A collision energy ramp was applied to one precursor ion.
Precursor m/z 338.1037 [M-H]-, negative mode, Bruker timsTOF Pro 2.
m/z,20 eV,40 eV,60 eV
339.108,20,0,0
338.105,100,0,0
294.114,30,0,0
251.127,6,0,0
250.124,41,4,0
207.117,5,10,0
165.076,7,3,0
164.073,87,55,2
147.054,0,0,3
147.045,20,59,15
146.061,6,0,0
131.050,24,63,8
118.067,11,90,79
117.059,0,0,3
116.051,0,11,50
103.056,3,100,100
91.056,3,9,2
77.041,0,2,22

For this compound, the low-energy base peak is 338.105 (C19H16NO5-) and the high-energy base peak is 103.056 (C8H7-).
Can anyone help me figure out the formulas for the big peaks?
294.114 C18H16NO3-; 250.124 C17H16NO-; 164.073 C9H10NO2-; 147.045 C9H7O2-; 131.050 C9H7O-; 118.067 C8H8N-; 116.051 C8H6N-; 103.056 C8H7-
Which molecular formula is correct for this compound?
C19H17NO5
Identity:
2-[2-(3-oxo-1,3-dihydro-2-benzofuran-1-yl)acetamido]-3-phenylpropanoic acid
Candidate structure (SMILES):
O=C(CC1OC(=O)c2ccccc21)NC(Cc1ccccc1)C(=O)O
